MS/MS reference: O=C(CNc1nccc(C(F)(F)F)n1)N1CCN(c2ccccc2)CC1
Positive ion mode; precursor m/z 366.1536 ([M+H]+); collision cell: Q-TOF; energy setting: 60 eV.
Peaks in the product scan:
- 176.0438 / 100 C6H5F3N3+
- 156.0372 / 40 C6H4F2N3+
- 129.0261 / 30 C5H3F2N2+
- 120.0812 / 29 C8H10N+
- 102.0153 / 19
- 147.0170 / 7 C5H2F3N2+
- 118.0654 / 6 C8H8N+
- 163.1235 / 5 C10H15N2+
- 79.0293 / 4 C4H3N2+
- 149.0328 / 4 C5H4F3N2+
- 106.0405 / 3 C5H4N3+
- 109.0200 / 2 C5H2FN2+
